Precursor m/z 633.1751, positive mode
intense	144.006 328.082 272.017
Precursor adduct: [2M+Na]+. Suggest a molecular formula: C15H16ClN3O2. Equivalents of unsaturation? 9. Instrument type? Bruker timsTOF Pro 2. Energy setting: 60 eV. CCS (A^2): 254.3.
